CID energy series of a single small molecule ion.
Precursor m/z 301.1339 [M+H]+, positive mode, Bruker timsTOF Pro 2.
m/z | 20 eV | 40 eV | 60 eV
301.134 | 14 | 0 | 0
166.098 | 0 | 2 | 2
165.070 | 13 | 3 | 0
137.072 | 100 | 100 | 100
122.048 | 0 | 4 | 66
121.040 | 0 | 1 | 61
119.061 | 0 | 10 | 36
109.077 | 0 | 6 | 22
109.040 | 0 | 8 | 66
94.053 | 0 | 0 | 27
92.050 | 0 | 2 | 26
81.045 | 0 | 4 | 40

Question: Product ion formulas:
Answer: 165.070 C5H13N2O2S+, 137.072 C7H9N2O+, 122.048 C6H6N2O+, 121.040 C6H5N2O+, 119.061 C7H7N2+, 109.077 C6H9N2+, 94.053 C5H6N2+, 92.050 C6H6N+
Question: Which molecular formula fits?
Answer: C12H20N4O3S
Question: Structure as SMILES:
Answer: CNS(=O)(=O)C1CCN(C(=O)c2cn[nH]c2C(C)C)C1
